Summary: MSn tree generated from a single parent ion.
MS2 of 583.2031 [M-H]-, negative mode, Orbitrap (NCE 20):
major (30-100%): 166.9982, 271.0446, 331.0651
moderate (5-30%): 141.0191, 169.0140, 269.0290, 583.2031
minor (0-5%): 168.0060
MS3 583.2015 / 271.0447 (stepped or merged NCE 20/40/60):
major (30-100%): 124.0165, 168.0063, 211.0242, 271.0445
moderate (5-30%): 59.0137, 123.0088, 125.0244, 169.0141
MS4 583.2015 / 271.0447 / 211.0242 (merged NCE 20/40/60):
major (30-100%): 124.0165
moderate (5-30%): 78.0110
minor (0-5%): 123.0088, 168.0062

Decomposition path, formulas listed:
C27H35O14-, minus C16H24O6 gives C11H11O8-, minus C2H4O2 gives C9H7O6-
{"formula": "C27H36O14", "class": "Benzoic acids and derivatives", "smiles": "CC(C)(O)C=C1C(=O)C(C)(C)C(=O)C(C)(C)C1(O)OC1OC(COC(=O)c2cc(O)c(O)c(O)c2)C(O)C(O)C1O"}
